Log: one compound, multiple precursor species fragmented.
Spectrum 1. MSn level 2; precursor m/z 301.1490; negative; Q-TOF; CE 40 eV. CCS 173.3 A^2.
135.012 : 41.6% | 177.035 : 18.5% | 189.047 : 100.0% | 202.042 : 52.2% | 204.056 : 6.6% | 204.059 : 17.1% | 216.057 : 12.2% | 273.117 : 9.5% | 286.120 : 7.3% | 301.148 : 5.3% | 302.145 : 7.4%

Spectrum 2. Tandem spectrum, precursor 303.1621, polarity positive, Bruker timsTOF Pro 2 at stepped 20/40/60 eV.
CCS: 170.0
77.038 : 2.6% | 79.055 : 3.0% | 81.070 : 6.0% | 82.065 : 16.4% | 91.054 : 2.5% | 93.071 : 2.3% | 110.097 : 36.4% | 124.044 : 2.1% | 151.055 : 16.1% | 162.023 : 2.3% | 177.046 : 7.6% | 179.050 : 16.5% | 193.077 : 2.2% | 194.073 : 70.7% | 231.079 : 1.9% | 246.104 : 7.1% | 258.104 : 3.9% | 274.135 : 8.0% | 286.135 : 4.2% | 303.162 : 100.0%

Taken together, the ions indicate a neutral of 302.1563 from 301.1490 as [M-H]-; 302.1548 from 303.1621 as [M+H]+.
Formula	C16H19FN4O
Fragments	from the [M-H]- precursor, 273.117 C14H14FN4O-; 216.057 C11H7FN3O-; 204.059 C10H7FN3O-; 202.042 C10H5FN3O-; 189.047 C10H6FN2O-
Smiles	COc1ccc2c(NC3CCNC34CCC4)ncnc2c1F
